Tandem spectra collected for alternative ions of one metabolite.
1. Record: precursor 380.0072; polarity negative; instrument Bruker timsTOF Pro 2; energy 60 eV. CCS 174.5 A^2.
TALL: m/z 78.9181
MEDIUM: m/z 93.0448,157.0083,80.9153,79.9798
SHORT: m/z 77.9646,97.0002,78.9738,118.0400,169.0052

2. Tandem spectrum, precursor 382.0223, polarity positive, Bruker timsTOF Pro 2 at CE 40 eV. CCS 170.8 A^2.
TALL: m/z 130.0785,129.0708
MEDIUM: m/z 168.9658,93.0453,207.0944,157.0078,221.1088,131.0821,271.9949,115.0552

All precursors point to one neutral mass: 381.0145 from 380.0072 as [M-H]-, 381.0150 from 382.0223 as [M+H]+.
Candidate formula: C15H16BrN3O2S. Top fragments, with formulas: from the [M+H]+ precursor, 168.9658 C7H6Br+; 157.0078 C5H5N2O2S+; 130.0785 C10H10+; 129.0708 C10H9+; 93.0453 C5H5N2+. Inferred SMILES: NS(=O)(=O)c1cccnc1NCC1(c2ccccc2Br)CC1. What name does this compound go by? 2-({[1-(2-bromophenyl)cyclopropyl]methyl}amino)pyridine-3-sulfonamide.
